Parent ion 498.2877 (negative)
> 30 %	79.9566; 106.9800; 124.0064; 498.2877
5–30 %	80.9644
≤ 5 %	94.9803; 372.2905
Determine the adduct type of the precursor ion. [M-H]-. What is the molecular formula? C26H45NO6S. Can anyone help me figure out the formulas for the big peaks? 124.0064 C2H6NO3S-; 106.9800 C2H3O3S-; 80.9644 HO3S-; 79.9566 O3S-. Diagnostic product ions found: 124.0064 = taurine; 79.9566 = SO3 radical anion. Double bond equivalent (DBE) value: 5. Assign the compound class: Steroids and steroid derivatives / Bile acids, alcohols and derivatives. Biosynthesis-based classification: Terpenoids; Steroids. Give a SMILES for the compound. C12(C)CCC3C(C(O)CC4CC(O)CCC43C)C1CCC2C(C)CCC(=O)NCCS(=O)(=O)O. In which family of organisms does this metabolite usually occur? Hominidae. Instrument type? Orbitrap ID-X. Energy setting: NCE 60.
